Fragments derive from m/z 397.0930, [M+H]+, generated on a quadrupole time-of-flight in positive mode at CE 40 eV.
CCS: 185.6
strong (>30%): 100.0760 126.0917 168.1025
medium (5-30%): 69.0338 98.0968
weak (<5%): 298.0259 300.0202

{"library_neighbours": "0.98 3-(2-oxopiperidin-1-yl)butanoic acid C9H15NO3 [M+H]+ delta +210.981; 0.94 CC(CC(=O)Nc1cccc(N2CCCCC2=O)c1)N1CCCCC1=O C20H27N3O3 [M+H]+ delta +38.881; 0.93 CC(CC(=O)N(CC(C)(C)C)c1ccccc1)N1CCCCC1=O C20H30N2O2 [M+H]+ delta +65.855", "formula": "C18H22BrFN2O2", "smiles": "N1(C(=O)CC(C)N2CCCCC2=O)CCc2c(Br)ccc(F)c2C1"}
